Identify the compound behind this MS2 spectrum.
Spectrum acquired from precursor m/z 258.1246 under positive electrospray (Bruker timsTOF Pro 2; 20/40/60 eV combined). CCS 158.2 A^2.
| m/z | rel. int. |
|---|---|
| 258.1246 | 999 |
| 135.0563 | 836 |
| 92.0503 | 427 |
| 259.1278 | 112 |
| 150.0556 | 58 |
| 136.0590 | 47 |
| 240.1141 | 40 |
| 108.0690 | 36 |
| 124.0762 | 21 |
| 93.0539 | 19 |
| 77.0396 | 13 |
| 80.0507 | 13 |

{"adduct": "[M+H]+", "formula": "C14H15N3O2", "smiles": "C1CCc2onc(C(=O)Nc3cccc(C)n3)c2C1"}
